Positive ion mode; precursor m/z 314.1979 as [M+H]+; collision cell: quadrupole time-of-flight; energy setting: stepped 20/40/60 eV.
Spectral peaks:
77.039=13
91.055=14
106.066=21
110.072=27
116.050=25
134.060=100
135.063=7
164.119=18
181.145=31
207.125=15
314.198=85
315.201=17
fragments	181.145 C9H17N4+, 134.060 C8H8NO+, 116.050 C8H6N+, 110.072 C5H8N3+, 106.066 C7H8N+
formula	C17H23N5O
groups	amide, aniline nitrogen, benzene ring, piperidine, imidazole
smiles	CNc1ccccc1C(=O)NC1CCN(c2nccn2C)CC1
